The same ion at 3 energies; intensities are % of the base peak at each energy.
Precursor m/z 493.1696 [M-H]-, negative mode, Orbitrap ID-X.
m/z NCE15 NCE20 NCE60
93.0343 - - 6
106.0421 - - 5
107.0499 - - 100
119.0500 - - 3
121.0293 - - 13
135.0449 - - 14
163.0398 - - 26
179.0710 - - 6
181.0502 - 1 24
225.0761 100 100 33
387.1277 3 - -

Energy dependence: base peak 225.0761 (C11H13O5-) at low CE -> 107.0499 (C7H7O-) at high CE.
{"formula": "C24H30O11", "class": "Carbohydrates and carbohydrate conjugates", "smiles": "CC(O)C(O)(Cc1ccc(O)cc1)C(=O)OCc1ccc(OC2OC(CO)C(O)C(O)C2O)cc1", "name": "challenge-204"}
